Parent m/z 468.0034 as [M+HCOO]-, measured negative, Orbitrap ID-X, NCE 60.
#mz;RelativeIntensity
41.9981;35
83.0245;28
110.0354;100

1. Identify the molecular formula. C17H12Cl3N5O2
2. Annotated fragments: 110.0354 C4H4N3O-, 41.9981 CNO-
3. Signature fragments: 41.9981 = cyanate
4. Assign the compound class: Benzene and substituted derivatives / Benzophenones
5. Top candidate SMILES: NC(=O)c1nnn(Cc2cc(Cl)c(C(=O)c3ccc(Cl)cc3)c(Cl)c2)c1N
6. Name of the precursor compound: Carboxyamidotriazole
